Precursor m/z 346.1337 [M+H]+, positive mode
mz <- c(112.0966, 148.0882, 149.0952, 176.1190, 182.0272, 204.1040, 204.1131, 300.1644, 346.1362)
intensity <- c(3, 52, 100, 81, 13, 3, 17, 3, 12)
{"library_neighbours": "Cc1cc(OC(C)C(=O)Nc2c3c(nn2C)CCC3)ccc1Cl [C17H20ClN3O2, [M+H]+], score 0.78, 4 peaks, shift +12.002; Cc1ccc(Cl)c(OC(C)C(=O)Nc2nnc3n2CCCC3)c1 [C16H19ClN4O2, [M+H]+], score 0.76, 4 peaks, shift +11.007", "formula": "C16H19N5O2S", "precursor_ion": "C16H20N5O2S+", "fragments": "204.1131 C11H14N3O+, 176.1190 C10H14N3+, 148.0882 C8H10N3+", "groups": "amide; tertiary amine; thiophene; pyrimidine", "smiles": "Cc1ncc2c(n1)CN(C(C)C(=O)Nc1sccc1C(N)=O)CC2", "instrument": "Bruker timsTOF Pro 2", "collision_energy": "20 eV", "ccs": "169.2"}
